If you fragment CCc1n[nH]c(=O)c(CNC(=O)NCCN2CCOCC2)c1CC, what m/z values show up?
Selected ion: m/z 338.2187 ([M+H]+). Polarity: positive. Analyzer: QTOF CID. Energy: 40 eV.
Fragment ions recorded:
87.056:57[C3H7N2O+] 113.072:54[C5H9N2O+] 114.092:446[C6H12NO+] 137.108:226[C8H13N2+] 157.098:999[C7H13N2O2+] 165.103:992[C9H13N2O+] 182.130:107[C9H16N3O+] 251.151:68[C12H19N4O2+]
Collision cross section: 184.0
